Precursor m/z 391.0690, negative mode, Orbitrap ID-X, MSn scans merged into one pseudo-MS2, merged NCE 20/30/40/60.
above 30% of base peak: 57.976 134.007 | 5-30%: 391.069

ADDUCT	[M-H]-
NEUTRAL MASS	392.0766
FORMULA	C20H16N4OS2
SMILES	Cc1ccccc1-n1nc2c(c1NC(=O)c1nc3ccccc3s1)CSC2
